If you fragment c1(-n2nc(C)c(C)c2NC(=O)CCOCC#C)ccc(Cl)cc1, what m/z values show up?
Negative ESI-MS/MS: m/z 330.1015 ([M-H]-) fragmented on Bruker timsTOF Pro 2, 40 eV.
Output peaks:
strong (>30%): 220.065 [C11H11ClN3-] 274.076 [C14H13ClN3O-]
medium (5-30%): 117.045 126.011 175.007 220.089 244.063 [C13H11ClN3-] 256.062 [C14H11ClN3-]
weak (<5%): 79.030 108.047 [C6H6NO-] 136.050 219.059 246.042 [C12H9ClN3O-] 255.056 257.062
Ion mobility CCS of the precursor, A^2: 182.6
